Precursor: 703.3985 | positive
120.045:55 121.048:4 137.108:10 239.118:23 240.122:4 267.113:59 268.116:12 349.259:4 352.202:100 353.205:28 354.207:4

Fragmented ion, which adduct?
[2M+H]+
Computed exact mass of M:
351.1947
What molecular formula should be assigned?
C21H25N3O2
Ion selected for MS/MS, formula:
C42H51N6O4+
Top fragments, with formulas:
352.202 C21H26N3O2+, 267.113 C16H15N2O2+, 239.118 C15H15N2O+, 120.045 C7H6NO+
Q: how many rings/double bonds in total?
11
Which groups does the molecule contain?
amide; benzene ring; pyridine; piperidine
Structural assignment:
Cc1ccc(N(CC(=O)N2CCCCC2)C(=O)c2ccc(C)nc2)cc1
MS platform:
Bruker timsTOF Pro 2
Which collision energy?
stepped 20/40/60 eV
Collision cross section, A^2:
270.2
